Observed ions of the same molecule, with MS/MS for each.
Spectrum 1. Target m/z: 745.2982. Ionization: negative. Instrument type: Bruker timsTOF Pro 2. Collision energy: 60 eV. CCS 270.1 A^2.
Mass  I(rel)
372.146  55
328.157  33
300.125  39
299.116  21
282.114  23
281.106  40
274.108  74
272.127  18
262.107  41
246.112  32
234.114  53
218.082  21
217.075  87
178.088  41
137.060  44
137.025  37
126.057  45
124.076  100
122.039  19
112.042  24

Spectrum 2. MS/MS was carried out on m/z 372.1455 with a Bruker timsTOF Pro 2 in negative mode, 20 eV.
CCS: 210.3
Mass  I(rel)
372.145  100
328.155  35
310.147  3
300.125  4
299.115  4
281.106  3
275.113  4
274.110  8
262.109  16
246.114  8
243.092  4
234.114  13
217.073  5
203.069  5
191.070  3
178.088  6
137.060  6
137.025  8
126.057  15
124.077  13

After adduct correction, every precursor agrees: 373.1527 from 745.2982 as [2M-H]-; 373.1528 from 372.1455 as [M-H]-.
{"formula": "C20H23NO6", "fragments": "from the [M-H]- precursor, 328.155 C19H22NO4-, 234.114 C13H16NO3-, 137.025 C7H5O3-, 126.057 C6H8NO2-, 124.077 C7H10NO-", "name": "5-{[1-(8-ethoxy-3,4-dihydro-2H-1-benzopyran-3-yl)-N-methylformamido]methyl}-2-methylfuran-3-carboxylic acid", "smiles": "CCOc1cccc2c1OCC(C(=O)N(C)Cc1cc(C(=O)O)c(C)o1)C2"}
